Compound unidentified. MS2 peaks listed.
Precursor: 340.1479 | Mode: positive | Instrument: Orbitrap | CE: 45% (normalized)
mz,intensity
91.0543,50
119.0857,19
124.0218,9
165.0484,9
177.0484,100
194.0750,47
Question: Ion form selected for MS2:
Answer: [M+H]+
Question: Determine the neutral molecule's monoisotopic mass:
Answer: 339.1405
Question: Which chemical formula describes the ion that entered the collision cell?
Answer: C19H22N3OS+
Question: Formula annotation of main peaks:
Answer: 194.0750 C9H12N3S+; 177.0484 C9H9N2S+; 91.0543 C7H7+
Question: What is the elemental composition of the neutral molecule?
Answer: C19H21N3OS
Question: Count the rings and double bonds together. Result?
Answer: 11
Question: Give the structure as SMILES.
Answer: CCC(C(=O)NCCc1ncc(-c2cccs2)[nH]1)c1ccccc1
